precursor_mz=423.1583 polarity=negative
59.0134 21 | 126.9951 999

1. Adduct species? [M-H]-
2. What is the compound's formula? C22H29ClO6
3. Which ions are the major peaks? 126.9951 C6H4ClO-
4. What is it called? cloprostenol
5. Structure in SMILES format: Clc1cccc(OCC(O)C=CC2C(O)CC(O)C2CC=CCCCC(=O)O)c1
6. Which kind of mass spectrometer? Orbitrap ID-X
7. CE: NCE 60
